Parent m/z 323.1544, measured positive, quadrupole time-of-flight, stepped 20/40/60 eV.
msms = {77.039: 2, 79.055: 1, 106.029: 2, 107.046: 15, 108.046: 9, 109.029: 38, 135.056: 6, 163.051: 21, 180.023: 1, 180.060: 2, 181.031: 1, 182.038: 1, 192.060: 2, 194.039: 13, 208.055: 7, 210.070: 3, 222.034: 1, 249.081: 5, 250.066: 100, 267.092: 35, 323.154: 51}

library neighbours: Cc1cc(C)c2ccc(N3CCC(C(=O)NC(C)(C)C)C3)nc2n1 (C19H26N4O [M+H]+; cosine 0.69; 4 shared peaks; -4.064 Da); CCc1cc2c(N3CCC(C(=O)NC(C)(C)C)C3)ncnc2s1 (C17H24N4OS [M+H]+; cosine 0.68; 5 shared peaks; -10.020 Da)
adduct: [M+H]+
candidate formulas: C15H22N4O2S (+2.4 ppm), C16H23N2O3P (+7.7 ppm), C7H21ClF2N8O2 (+8.4 ppm); 39 CHNOPSFCl formulas within 10 ppm
formula: C15H22N4O2S
fragments: 267.092 C11H15N4O2S+; 250.066 C11H12N3O2S+; 194.039 C8H8N3OS+
smiles: CCn1c(SCC(=O)NC(C)(C)C)nnc1-c1ccoc1C
name: N-tert-butyl-2-{[4-ethyl-5-(2-methylfuran-3-yl)-4H-1,2,4-triazol-3-yl]sulfanyl}acetamide
